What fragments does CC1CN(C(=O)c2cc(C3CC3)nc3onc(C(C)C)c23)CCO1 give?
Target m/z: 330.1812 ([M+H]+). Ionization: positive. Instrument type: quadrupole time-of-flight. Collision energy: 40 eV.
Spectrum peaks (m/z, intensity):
strong (>30%): 116.050 131.061 159.056 187.051 230.093 244.108
medium (5-30%): 84.081 89.039 104.050 132.045 161.071 186.066 189.102 202.095 203.081 216.113 217.097 229.098 231.085 270.123
Collision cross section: 181.8
